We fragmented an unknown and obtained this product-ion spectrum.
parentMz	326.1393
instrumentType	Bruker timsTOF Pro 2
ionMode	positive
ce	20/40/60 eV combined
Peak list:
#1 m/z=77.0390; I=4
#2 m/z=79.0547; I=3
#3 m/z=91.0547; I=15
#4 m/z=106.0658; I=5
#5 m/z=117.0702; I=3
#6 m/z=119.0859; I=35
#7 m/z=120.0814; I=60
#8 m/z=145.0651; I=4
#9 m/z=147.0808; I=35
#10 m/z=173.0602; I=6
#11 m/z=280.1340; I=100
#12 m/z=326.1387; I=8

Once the [M+H]+ adduct is accounted for, M = 326.1393 - 1.0073 = 325.1320 Da.
Within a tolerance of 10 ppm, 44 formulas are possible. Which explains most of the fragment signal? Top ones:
C12H19N7O2S -0.2 ppm, 100%
C19H19NO4 +1.9 ppm, 100%
C14H20ClN5O2 +4.5 ppm, 100%
Rather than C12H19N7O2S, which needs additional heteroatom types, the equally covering C19H19NO4 is selected (+1.9 ppm, RDBE 11).
Explained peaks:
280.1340 C18H18NO2+, loss of formic acid (or H2O + CO) (CH2O2)
173.0602 C11H9O2+, loss of C8H11NO2
147.0808 C10H11O+, loss of C9H9NO3
145.0651 C10H9O+, loss of C9H11NO3
120.0814 C8H10N+, loss of C11H10O4
119.0859 C9H11+, loss of C10H9NO4
106.0658 C7H8N+, loss of C12H12O4
91.0547 C7H7+, loss of C12H13NO4; benzyl/tropylium
77.0390 C6H5+, loss of C13H15NO4; phenyl
Annotation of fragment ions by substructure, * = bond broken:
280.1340 *Cc1cccc(NC(=O)C2COc3cc(C)c(C)cc32)c1
173.0602 *C(=O)C1COc2cc(C)c(C)cc21
147.0808 *C1COc2cc(C)c(C)cc21
145.0651 *C1COc2cc(C)c(C)cc21
Name: 2-[3-(5,6-dimethyl-2,3-dihydro-1-benzofuran-3-amido)phenyl]acetic acid; Formula: C19H19NO4; SMILES: c1(C)cc2c(cc1C)C(C(=O)Nc1cccc(CC(=O)O)c1)CO2
